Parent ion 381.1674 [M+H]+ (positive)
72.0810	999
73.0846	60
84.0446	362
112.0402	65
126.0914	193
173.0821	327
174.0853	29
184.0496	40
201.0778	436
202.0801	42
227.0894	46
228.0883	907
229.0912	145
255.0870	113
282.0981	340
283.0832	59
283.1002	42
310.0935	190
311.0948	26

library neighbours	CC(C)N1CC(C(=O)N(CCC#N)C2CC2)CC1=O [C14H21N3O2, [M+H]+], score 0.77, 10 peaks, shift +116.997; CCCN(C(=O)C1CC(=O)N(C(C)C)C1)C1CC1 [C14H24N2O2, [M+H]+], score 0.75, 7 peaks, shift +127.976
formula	C19H20N6O3
precursor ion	C19H21N6O3+
fragments	228.0883 C11H10N5O+, 84.0446 C4H6NO+, 72.0810 C4H10N+
smiles	CCCN1CC(C(=O)Nc2ccc(-n3ncc4c(=O)[nH]cnc43)cc2)CC1=O
name	5-oxo-N-(4-{4-oxo-1H,4H,5H-pyrazolo[3,4-d]pyrimidin-1-yl}phenyl)-1-propylpyrrolidine-3-carboxamide
instrument	Bruker timsTOF Pro 2
collision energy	40 eV
ccs	189.6
